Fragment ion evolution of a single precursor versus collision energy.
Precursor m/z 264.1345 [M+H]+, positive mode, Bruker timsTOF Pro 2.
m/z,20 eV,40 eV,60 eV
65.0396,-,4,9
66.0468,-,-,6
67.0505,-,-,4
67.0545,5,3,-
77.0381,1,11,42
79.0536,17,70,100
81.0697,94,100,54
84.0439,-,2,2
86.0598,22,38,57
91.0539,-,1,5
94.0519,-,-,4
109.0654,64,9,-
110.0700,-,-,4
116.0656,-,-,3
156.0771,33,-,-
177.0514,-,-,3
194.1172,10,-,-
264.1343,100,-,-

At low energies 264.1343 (C13H18N3O3+) dominates the spectrum; 79.0536 (C6H7+) does so at high energies.
Formula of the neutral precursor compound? C13H17N3O3. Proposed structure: O=C(C1CC1C1CC1)N1CCOCC1c1ncon1.
